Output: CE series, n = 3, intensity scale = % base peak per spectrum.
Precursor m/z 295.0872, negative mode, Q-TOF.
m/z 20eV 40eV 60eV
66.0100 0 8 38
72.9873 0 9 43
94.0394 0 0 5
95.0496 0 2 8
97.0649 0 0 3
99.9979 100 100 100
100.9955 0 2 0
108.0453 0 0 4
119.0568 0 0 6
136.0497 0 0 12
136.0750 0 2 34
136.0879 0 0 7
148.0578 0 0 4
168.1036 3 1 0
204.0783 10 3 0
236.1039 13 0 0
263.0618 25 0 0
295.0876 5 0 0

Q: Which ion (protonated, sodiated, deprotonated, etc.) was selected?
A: [M-H]-
Q: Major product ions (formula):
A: 263.0618 C11H11N4O2S-, 136.0750 C8H10NO-, 99.9979 C2H2N3S-
Q: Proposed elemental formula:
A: C12H16N4O3S
Q: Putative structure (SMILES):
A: C(OC)C(NC(=O)Nc1nncs1)c1ccc(CC)o1
